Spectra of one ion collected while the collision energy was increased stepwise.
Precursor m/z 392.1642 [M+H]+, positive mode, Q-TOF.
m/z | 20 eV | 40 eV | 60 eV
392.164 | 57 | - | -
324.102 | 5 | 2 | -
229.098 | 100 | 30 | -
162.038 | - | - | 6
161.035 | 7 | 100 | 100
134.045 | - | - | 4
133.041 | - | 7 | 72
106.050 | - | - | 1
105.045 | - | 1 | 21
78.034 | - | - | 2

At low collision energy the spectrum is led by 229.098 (C13H13N2O2+); at high energy, 161.035 (C8H5N2O2+) takes over.
1. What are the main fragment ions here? 229.098 C13H13N2O2+; 161.035 C8H5N2O2+; 133.041 C7H5N2O+; 105.045 C6H5N2+
2. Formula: C19H25N3O4S
3. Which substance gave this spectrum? 4-(1-cyclopentyl-2-oxo-2,3-dihydro-1H-1,3-benzodiazole-5-carbonyl)-6-methyl-1lambda6,4-thiazepane-1,1-dione
4. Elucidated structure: CC1CN(C(=O)c2ccc3c(c2)[nH]c(=O)n3C2CCCC2)CCS(=O)(=O)C1
